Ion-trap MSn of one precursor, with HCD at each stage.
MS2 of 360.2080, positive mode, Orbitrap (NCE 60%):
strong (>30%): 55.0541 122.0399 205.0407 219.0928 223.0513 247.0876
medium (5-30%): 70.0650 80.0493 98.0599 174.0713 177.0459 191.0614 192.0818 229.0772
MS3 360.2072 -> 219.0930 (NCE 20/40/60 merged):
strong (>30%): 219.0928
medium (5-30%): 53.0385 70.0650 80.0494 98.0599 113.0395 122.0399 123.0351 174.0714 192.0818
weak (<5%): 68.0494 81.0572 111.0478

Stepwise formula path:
C20H27FN3O2+ -(C8H15NO)-> C12H12FN2O+
1. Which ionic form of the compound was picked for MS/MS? [M+H]+
2. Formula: C20H26FN3O2
3. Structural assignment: CCCOc1cn(-c2ccc(F)cc2)nc1C(=O)NC1CCCCC1C
4. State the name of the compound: 1-(4-fluorophenyl)-N-(2-methylcyclohexyl)-4-propoxy-1H-pyrazole-3-carboxamide
